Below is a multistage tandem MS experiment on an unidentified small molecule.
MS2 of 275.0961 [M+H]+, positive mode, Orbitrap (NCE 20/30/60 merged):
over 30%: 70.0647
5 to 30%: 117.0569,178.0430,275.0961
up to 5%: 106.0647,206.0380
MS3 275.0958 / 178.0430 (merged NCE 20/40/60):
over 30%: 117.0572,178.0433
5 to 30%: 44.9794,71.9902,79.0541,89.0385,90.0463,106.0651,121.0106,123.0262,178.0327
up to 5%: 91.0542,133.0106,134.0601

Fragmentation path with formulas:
C13H15N4OS+, minus C5H7NO gives C8H8N3S+
Give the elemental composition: C13H14N4OS
Resolved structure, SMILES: O=C(Nc1snnc1-c1ccccc1)C1CCCN1
